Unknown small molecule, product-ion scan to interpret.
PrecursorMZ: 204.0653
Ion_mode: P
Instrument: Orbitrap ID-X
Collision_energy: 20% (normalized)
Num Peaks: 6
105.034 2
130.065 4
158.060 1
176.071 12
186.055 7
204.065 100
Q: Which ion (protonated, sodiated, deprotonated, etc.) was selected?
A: [M+H]+
Q: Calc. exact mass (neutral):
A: 203.0582
Q: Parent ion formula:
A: C11H10NO3+
Q: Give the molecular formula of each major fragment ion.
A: 186.055 C11H8NO2+; 176.071 C10H10NO2+; 130.065 C9H8N+
Q: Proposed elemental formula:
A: C11H9NO3
Q: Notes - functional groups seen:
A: carboxylic acid; benzene ring
Q: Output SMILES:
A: Cc1nc(C(=O)O)c(-c2ccccc2)o1
